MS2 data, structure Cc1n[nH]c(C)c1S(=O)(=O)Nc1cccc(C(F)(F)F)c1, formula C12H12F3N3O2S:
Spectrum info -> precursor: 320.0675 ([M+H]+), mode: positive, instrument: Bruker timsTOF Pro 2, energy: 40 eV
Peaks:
intense at m/z 96.0685 [C5H8N2+] / 161.0453.
moderate at m/z 95.0607 [C5H7N2+] / 159.0224 [C5H7N2O2S+] / 216.0936.
faint at m/z 111.0544 / 81.0448 [C4H5N2+] / 160.0365 [C7H5F3N+] / 140.0316 / 209.0887.
